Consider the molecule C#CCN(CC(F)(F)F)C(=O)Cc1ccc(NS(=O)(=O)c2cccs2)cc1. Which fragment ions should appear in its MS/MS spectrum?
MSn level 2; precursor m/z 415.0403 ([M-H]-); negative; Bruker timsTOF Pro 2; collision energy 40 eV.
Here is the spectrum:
146.9580:100 415.0408:78 251.0087:69 277.9957:36 82.9970:26 290.0315:15 389.0267:9 250.0003:9 333.0169:6 375.0077:5 395.0342:5 237.9999:5 373.0097:4 97.0001:3
